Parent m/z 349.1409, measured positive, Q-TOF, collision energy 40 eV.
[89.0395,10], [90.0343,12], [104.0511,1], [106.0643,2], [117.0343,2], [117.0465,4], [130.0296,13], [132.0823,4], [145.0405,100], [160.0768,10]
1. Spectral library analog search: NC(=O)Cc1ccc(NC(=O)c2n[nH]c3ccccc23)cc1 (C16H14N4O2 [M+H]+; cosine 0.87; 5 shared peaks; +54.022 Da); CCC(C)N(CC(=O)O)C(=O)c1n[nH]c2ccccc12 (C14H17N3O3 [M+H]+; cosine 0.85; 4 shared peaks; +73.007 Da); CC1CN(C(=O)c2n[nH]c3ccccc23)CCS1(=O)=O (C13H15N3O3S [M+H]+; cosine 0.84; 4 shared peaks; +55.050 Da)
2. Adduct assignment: [M+H]+
3. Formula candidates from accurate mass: C18H16N6O2 (+0.4 ppm), C15H20ClF3N4 (+2.2 ppm), C16H29O2PS2 (-3.0 ppm), C12H21ClN6O4 (+6.7 ppm), C15H20N6O2S (-9.3 ppm); 83 CHNOPSFCl formulas within 10 ppm
4. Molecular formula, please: C18H16N6O2
5. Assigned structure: O=C(NC1CCN(c2ccccc2)C1=O)c1ccc(-c2nnn[nH]2)cc1
